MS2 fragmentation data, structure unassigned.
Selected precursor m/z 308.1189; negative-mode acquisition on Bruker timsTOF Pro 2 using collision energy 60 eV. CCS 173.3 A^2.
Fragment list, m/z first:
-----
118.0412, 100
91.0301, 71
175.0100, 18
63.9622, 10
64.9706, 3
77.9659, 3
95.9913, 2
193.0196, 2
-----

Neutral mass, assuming [M-H]-: 308.1189 + 1.0073 = 309.1262 Da.
Candidate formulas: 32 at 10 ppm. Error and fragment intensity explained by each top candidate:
C11H13F2N9 -0.1 ppm, 92%
C13H25ClNO3P +0.4 ppm, 93%
C13H19N5O2S +0.7 ppm, 100%
Peak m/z 63.9622 is consistent with O2S-, a subformula of C13H19N5O2S but not of C13H25ClNO3P.
Most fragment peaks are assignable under C13H19N5O2S, so it is kept (+0.7 ppm, RDBE 7).
Breaking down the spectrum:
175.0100 C7H3N4S-, loss of C6H15NO2
118.0412 C6H4N3-, loss of C7H14N2O2S
64.9706 HO2S-, loss of C13H17N5
63.9622 O2S-, loss of C13H18N5
Pieces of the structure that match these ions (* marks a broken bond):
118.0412 *c1nnc2ccccn12
Pretty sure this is (1-cyclopropylethyl)(methyl)[({[1,2,4]triazolo[4,3-a]pyridin-3-yl}methyl)sulfamoyl]amine, C13H19N5O2S, SMILES C(C)(C1CC1)N(C)S(=O)(=O)NCc1nnc2ccccn12.
